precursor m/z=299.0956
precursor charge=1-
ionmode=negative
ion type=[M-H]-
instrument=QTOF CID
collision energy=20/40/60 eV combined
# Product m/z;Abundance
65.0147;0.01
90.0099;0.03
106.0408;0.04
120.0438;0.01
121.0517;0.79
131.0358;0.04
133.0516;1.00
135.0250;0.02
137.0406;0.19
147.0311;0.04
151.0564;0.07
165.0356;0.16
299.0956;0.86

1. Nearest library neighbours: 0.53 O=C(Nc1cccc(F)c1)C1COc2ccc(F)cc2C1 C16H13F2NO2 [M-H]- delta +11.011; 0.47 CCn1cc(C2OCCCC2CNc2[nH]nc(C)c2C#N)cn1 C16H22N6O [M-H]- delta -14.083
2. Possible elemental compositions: C8H13FN10S (-0.2 ppm), C10H16F4N4S (-1.0 ppm), C15H13FN4O2 (+2.1 ppm), C14H17FO6 (+6.5 ppm), C11H19ClF2N2O3 (-7.8 ppm); 42 CHNOPSFCl formulas within 10 ppm
3. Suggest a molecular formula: C15H13FN4O2
4. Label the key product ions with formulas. 165.0356 C9H6FO2-; 151.0564 C9H8FO-; 137.0406 C8H6FO-; 133.0516 C6H5N4-; 121.0517 C5H5N4-
5. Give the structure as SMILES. Cc1n[nH]c(NC(=O)C2COc3ccc(F)cc3C2)c1C#N
